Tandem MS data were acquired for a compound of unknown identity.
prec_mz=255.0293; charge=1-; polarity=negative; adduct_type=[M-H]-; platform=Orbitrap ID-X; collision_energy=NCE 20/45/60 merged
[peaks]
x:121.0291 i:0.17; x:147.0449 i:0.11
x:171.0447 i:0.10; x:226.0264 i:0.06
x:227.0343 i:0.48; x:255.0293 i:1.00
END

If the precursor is [M-H]-, then M = 255.0293 + 1.0073 = 256.0366 Da.
Considering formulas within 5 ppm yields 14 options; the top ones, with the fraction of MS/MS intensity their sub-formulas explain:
C9H9ClN4O3 +1.0 ppm, 31%
C12H10F2O2S -1.5 ppm, 100%
C14H8O5 -2.3 ppm, 100%
C9H8F4O4 +2.8 ppm, 19%
C6H10ClFN4O4 -3.5 ppm, 100%
Equal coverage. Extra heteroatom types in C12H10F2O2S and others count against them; C14H8O5 stands (-2.3 ppm, RDBE 11).
Identify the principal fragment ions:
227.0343 C13H7O4-, loss of carbon monoxide (CO)
226.0264 C13H6O4-, loss of CHO
121.0291 C7H5O2-, loss of C7H2O3
Identify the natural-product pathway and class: Polyketides; Polycyclic aromatic polyketides
Taxonomic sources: Rubia tinctorum, Cinchona calisaya, Rubia wallichiana, Rubia cordifolia, among others
Identification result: Purpurin (C14H8O5) with SMILES O=C1c2ccccc2C(=O)c2c(O)c(O)cc(O)c21.
